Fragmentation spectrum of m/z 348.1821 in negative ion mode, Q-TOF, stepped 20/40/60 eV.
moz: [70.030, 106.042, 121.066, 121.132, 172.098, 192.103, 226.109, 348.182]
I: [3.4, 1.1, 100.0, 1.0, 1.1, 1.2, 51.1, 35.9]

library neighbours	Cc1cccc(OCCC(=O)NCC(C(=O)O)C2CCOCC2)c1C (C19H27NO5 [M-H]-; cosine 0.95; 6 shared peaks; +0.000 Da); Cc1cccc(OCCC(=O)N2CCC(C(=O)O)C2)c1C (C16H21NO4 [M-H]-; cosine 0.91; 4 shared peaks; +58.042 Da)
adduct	[M-H]-
formula	C19H27NO5
groups	carboxylic acid, amide, benzene ring
smiles	O1CCC(C(CNC(=O)CCOc2cc(C)ccc2C)C(=O)O)CC1
